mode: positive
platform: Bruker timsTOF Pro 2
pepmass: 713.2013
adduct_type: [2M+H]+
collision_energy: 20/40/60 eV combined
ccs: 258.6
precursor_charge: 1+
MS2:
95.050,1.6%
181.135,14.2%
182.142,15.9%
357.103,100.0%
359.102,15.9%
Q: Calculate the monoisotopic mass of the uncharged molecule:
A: 356.0961
Q: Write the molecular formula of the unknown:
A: C16H21ClN2O3S
Q: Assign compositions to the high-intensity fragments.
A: 357.103 C16H22ClN2O3S+, 182.142 C10H18N2O+, 181.135 C10H17N2O+
Q: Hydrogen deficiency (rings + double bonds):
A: 7
Q: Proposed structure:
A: NC1CCN(C(=O)C2(S(=O)(=O)c3ccc(Cl)cc3)CCCC2)C1
